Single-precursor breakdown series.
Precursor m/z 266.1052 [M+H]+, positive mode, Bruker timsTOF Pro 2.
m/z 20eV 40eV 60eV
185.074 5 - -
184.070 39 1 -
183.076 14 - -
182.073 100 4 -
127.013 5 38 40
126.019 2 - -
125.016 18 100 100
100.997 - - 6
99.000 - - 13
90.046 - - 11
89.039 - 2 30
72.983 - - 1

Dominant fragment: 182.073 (C10H13ClN+) at low energy, 125.016 (C7H6Cl+) at high energy.
Question: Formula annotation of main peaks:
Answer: 182.073 C10H13ClN+; 125.016 C7H6Cl+; 90.046 C7H6+; 89.039 C7H5+
Question: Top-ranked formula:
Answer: C13H16ClN3O
Question: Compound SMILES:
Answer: n1nc(C)oc1CN(CC)Cc1ccccc1Cl
